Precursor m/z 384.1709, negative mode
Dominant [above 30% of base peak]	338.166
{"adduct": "[M+HCOO]-", "neutral_mass": "339.1729", "formula": "C15H25N5O2S", "precursor_ion": "C16H26N5O4S-", "fragments": "338.166 C15H24N5O2S-", "smiles": "C1CCN(S(=O)(=O)N2CC(c3n[nH]c(C)n3)C(C3CC3)C2)CC1", "instrument": "Orbitrap ID-X", "collision_energy": "NCE 20"}
